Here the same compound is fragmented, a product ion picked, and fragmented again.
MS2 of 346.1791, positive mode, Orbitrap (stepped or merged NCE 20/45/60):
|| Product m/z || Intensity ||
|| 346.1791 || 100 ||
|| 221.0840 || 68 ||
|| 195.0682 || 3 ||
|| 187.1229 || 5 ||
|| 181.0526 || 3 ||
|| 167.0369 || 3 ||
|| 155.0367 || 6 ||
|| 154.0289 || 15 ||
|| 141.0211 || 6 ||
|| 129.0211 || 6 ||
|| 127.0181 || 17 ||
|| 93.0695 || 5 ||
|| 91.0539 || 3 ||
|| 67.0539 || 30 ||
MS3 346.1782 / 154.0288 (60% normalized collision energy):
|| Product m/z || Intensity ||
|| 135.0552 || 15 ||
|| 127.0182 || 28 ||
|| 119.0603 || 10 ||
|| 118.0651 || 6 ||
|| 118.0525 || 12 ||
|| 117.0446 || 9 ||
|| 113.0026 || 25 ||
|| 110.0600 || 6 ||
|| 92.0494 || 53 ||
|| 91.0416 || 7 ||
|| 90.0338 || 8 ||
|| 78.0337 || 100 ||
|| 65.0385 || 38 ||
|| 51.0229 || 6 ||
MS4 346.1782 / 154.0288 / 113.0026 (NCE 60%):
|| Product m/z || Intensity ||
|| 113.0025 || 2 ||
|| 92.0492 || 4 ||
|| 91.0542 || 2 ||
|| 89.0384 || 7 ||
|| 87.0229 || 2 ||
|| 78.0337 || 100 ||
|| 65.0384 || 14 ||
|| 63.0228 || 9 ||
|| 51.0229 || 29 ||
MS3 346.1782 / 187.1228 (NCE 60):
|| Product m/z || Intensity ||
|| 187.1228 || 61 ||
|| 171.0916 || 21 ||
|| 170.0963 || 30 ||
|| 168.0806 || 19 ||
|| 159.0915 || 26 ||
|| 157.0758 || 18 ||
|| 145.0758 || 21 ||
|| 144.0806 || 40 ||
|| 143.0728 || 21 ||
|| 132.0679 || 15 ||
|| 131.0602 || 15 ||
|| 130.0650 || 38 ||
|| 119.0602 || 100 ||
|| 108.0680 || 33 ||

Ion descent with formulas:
C18H25ClN5+, minus C11H18N3 gives C7H7ClN2+, minus C2H3N gives C5H4ClN+
C18H25ClN5+, minus C6H10ClN3 gives C12H15N2+
adduct	[M+H]+
formula	C18H24ClN5
smiles	CC(C)(C)c1cn(C2CC3CCC(C2)N3c2ccncc2Cl)nn1
